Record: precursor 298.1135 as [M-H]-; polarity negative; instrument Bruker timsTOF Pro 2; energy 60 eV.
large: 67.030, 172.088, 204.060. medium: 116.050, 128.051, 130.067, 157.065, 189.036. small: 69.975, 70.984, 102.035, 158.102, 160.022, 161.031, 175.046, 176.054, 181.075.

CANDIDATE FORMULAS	C15H17N5S (+1.0 ppm), C11H20ClF2N3O2 (-1.5 ppm), C12H18FN5OS (-2.8 ppm), C17H15F2N3 (-8.8 ppm); 29 CHNOPSFCl formulas within 10 ppm
FORMULA	C15H17N5S
SMILES	CCc1ccc(-c2nnc(SCCn3cccn3)[nH]2)cc1
